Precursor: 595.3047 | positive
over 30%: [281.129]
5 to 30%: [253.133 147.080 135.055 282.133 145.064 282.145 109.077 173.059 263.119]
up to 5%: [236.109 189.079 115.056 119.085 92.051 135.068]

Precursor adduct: [2M+H]+. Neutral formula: C17H19N3O2. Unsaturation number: 10. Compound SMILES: COc1cccc2c1CCC2(N)C(=O)NCc1cccnc1. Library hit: 1-amino-4-methoxy-N-[(pyridin-3-yl)methyl]-2,3-dihydro-1H-indene-1-carboxamide. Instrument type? Bruker timsTOF Pro 2. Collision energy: 60 eV. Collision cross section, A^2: 234.3.
